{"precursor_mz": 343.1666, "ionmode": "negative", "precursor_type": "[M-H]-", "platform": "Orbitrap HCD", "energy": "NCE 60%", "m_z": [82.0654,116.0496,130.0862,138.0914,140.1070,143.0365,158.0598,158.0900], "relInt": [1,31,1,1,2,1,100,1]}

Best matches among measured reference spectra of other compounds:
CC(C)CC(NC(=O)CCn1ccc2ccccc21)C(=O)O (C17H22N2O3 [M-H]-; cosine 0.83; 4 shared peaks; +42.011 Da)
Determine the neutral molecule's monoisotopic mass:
344.1736
Formula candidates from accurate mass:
C19H24N2O4 (+0.8 ppm), C14H27F3N2O2S (-1.9 ppm), C12H21F5N6 (-2.6 ppm), C9H25FN8O3S (-4.5 ppm); 26 CHNOPSFCl formulas within 5 ppm
State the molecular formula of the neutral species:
C19H24N2O4
State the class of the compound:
Amino acids, peptides, and analogues
Output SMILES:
c1cccc2c1c(C(C)=O)cn2CCC(=O)NC(CC(C)C)C(=O)O
